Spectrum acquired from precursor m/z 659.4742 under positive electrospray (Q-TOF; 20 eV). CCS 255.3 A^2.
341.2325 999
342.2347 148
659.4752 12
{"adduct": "[2M+Na]+", "formula": "C18H30N4O"}
